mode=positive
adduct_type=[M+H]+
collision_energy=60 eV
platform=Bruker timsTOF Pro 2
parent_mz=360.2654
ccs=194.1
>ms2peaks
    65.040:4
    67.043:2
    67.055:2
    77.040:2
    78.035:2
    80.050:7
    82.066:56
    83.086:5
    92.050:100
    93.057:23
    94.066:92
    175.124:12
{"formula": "C21H33N3O2", "smiles": "CCC(OC1CCCCC1)C(=O)NC1CCN(Cc2cccnc2)CC1"}
